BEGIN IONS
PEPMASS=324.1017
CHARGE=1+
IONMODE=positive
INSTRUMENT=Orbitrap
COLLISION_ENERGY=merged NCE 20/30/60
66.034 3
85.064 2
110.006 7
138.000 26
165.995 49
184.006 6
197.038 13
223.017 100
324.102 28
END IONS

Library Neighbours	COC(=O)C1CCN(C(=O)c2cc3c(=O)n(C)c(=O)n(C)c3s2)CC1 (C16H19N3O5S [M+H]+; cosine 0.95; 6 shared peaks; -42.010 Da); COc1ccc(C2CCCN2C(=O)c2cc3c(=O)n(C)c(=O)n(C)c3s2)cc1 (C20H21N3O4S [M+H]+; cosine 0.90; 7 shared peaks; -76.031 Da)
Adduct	[M+H]+
Formula	C14H17N3O4S
Fragments	223.017 C9H7N2O3S+; 197.038 C8H9N2O2S+; 165.995 C7H4NO2S+
Smiles	C1CCOC1CNC(=O)c1cc2c(=O)n(C)c(=O)n(C)c2s1
